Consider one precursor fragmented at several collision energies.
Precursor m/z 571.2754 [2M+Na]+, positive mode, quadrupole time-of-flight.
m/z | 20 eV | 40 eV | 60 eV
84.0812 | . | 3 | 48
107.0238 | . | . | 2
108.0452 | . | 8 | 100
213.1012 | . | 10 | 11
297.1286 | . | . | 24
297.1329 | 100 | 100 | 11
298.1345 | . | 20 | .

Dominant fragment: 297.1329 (C14H18N4NaO2+) at low energy, 108.0452 (C6H6NO+) at high energy.
formula	C14H18N4O2
smiles	Cc1nc(C(C)(NC(=O)c2c[nH]cc2C)C2CC2)no1
name	N-[1-cyclopropyl-1-(5-methyl-1,2,4-oxadiazol-3-yl)ethyl]-4-methyl-1H-pyrrole-3-carboxamide
